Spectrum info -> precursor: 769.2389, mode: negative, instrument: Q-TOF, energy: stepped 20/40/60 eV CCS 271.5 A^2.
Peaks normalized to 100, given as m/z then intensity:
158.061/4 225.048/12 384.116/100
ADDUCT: [2M-H]-
NEUTRAL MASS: 385.1238
PRECURSOR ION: C40H33F4N6O6-
FRAGMENTS: 384.116 C20H16F2N3O3-; 225.048 C10H7F2N2O2-; 158.061 C10H8NO-
FORMULA: C20H17F2N3O3
RDBE: 13
GROUPS: amide, lactam, benzene ring, indole
NAME: 4-(difluoromethoxy)-N-[1-(2-oxo-2,3-dihydro-1H-indol-5-yl)ethyl]-1H-indole-2-carboxamide
SMILES: c1cc2c(cc1C(C)NC(=O)c1cc3c(OC(F)F)cccc3[nH]1)CC(=O)N2
